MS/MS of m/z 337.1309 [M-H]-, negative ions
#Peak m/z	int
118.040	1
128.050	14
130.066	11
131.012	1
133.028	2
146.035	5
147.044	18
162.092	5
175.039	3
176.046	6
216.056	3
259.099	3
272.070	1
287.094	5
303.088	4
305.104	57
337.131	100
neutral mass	338.1379
candidate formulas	C10H20ClFN8O2 (0.0 ppm), C18H18N4O3 (+0.8 ppm), C10H19F5N4O3 (+1.3 ppm), C15H25ClF2N2S (-3.9 ppm), C15H28Cl2N2S (+9.3 ppm); 56 CHNOPSFCl formulas within 10 ppm
formula	C18H18N4O3
groups	amide, methoxy, benzene ring, pyridine, pyrazole
smiles	c12ccccc1N(C(=O)c1cnc3c(cnn3C)c1O)CC(OC)C2
instrument	Bruker timsTOF Pro 2
collision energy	stepped 20/40/60 eV
ccs	178.6
